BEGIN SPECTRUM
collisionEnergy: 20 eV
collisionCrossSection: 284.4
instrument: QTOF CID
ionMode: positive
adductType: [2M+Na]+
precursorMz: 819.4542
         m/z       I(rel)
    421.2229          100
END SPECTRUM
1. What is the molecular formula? C22H30N4O3
